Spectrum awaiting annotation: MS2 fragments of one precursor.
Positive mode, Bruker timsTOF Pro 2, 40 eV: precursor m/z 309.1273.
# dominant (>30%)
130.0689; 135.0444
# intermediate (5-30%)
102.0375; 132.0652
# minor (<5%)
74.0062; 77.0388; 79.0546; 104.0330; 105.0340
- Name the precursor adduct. [M+H]+
- What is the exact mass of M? 308.1195
- Elemental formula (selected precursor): C15H21N2O3S+
- Fragment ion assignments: 135.0444 C8H7O2+; 130.0689 C6H12NS+; 102.0375 C4H8NS+; 77.0388 C6H5+; 74.0062 C2H4NS+
- Calculated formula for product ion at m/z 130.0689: C6H12NS+
- Neutral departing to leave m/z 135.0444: C7H14N2OS
- Anything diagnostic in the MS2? 135.0444 = methylenedioxybenzyl or methoxybenzoyl; 77.0388 = phenyl
- What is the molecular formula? C15H20N2O3S
- Compute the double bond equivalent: 7
- Which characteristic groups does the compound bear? amide; tertiary amine; thioether; benzene ring
- Molecular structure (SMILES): CC(C(=O)NCc1ccc2c(c1)OCO2)N1CCSCC1
